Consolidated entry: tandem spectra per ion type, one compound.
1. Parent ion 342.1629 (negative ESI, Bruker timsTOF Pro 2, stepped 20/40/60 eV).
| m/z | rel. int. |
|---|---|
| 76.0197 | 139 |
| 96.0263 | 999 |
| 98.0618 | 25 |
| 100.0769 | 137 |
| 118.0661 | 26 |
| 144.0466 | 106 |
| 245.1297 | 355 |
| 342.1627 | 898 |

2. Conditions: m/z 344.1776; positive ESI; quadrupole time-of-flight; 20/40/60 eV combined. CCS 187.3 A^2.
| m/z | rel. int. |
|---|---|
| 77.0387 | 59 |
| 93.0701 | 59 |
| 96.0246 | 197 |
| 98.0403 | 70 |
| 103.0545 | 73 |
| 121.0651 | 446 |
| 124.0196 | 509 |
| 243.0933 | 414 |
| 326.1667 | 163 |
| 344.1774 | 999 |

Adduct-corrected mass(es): 343.1702 from 342.1629 as [M-H]-; 343.1703 from 344.1776 as [M+H]+.
What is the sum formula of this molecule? C19H22FN3O2. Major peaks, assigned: from the [M-H]- precursor, 245.1297 C14H17N2O2-, 100.0769 C5H10NO-, 96.0263 C5H3FN-, 76.0197 C5H2N-. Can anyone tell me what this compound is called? 3-fluoro-N-{4-[2-(4-hydroxypiperidin-1-yl)ethyl]phenyl}pyridine-4-carboxamide. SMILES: O=C(Nc1ccc(CCN2CCC(O)CC2)cc1)c1ccncc1F.
